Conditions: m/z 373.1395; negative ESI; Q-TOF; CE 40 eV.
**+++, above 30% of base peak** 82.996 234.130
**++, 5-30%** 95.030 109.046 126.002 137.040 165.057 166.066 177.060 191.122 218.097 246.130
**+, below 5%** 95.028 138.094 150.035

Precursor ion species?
[M-H]-
How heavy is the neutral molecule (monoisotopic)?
374.1464
State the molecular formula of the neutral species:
C20H23FN2O2S
What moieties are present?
amide, benzene ring, thiophene, aryl fluoride
Report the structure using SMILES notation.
O=C(CCNC(=O)c1cccs1)NC(c1ccc(F)cc1)C1CCCC1
